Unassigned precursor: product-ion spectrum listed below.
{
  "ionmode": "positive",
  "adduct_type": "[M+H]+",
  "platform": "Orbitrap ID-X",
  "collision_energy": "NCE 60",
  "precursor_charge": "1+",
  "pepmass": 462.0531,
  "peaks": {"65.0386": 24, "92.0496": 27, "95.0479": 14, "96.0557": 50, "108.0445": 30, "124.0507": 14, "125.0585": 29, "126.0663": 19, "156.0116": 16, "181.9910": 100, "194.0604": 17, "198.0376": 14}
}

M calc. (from [M+H]+): 462.0531 - 1.0073 = 461.0458 Da
Accurate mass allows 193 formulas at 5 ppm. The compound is C18H15N5O6S2 (-1.2 ppm, 14 rings plus double bonds).
Annotated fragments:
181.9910 C7H4NO3S+, loss of C11H12N4O3S
156.0116 C6H6NO2S+, loss of C12H10N4O4S
126.0663 C5H8N3O+, loss of C13H8N2O5S2
125.0585 C5H7N3O+, loss of C13H9N2O5S2
124.0507 C5H6N3O+, loss of C13H10N2O5S2
96.0557 C4H6N3+, loss of C14H10N2O6S2
92.0496 C6H6N+, loss of C12H10N4O6S2
Name: Necrosulfonamide; Formula: C18H15N5O6S2; SMILES: S(=O)(=O)(Nc1nccnc1OC)c1ccc(NC(=O)C=Cc2ccc([N+](=O)[O-])s2)cc1
What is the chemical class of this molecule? Benzenesulfonamides
